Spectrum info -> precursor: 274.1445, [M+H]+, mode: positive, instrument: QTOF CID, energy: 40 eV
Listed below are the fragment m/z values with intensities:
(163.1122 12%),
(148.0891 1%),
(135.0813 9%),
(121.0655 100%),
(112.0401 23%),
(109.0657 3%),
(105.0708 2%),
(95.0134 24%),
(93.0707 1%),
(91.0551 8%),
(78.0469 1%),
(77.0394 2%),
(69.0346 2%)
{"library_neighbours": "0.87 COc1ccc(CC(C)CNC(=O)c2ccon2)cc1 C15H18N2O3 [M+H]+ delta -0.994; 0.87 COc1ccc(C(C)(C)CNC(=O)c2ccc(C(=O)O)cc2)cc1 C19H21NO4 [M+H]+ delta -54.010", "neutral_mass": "273.1365", "candidate_formulas": "C9H19N7OS (+0.2 ppm), C11H22F3NOS (-0.7 ppm), C16H19NO3 (+2.7 ppm), C9H16FN7O2 (+8.3 ppm); 14 CHNOPSFCl formulas within 10 ppm", "formula": "C16H19NO3", "fragments": "121.0655 C8H9O+; 112.0401 C5H6NO2+; 95.0134 C5H3O2+", "smiles": "COc1ccc(CC(C)(C)NC(=O)c2ccoc2)cc1", "name": "N-[1-(4-methoxyphenyl)-2-methylpropan-2-yl]furan-3-carboxamide"}
